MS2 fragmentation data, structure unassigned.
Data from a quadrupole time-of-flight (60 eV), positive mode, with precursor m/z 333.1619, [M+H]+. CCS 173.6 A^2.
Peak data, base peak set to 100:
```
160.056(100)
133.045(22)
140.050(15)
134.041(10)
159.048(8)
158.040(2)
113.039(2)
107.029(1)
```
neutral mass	332.1536
precursor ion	C18H22FN2O3+
fragments	160.056 C10H7FN+, 159.048 C10H6FN+, 140.050 C10H6N+
formula	C18H21FN2O3
rdbe	9
groups	ester; methoxy; tertiary amine; benzene ring; pyridine; aryl fluoride
smiles	COC(=O)CN(Cc1cc(F)cc2cccnc12)C1CCOCC1
